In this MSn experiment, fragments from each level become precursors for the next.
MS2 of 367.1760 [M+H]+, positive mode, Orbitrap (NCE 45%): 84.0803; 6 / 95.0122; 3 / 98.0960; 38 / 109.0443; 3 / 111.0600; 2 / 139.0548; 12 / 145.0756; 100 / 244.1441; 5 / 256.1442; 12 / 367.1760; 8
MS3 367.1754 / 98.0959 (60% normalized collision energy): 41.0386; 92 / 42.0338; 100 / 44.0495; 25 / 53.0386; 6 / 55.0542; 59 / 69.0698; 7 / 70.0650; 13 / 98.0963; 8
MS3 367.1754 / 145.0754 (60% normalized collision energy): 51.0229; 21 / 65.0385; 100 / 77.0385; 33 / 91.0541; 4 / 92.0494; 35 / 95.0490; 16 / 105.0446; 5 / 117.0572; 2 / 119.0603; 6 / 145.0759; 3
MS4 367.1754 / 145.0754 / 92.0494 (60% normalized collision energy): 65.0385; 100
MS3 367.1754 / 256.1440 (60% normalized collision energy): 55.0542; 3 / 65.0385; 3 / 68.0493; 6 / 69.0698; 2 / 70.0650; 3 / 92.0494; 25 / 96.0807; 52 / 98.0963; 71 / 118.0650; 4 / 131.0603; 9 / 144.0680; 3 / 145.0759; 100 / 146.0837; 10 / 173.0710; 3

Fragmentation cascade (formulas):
C20H23N4O3+, minus C14H11N3O3 gives C6H12N+
C20H23N4O3+, minus C11H14N2O3 gives C9H9N2+, minus C3H3N gives C6H6N+
C20H23N4O3+, minus C5H5NO2 gives C15H18N3O+
{"formula": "C20H22N4O3", "smiles": "O=C(NCc1nc2ccccc2n1CC(=O)N1CCCCC1)c1ccco1"}
